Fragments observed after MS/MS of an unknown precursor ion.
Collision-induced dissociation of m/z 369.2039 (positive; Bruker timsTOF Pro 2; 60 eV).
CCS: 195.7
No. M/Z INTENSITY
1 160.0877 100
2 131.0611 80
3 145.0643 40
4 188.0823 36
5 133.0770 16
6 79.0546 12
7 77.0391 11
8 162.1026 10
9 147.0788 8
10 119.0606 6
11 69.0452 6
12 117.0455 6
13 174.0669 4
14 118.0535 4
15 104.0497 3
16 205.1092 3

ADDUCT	[M+H]+
PRECURSOR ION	C19H25N6O2+
FRAGMENTS	188.0823 C10H10N3O+, 162.1026 C9H12N3+, 160.0877 C9H10N3+, 133.0770 C8H9N2+, 131.0611 C8H7N2+, 119.0606 C7H7N2+, 79.0546 C6H7+, 77.0391 C6H5+
FORMULA	C19H24N6O2
RDBE	11
GROUPS	amide; alcohol; benzene ring; imidazole; pyrazole
SMILES	c1ccn(CC2CC(O)C(NC(=O)c3ccc4[nH]c(N(C)C)nc4c3)C2)n1
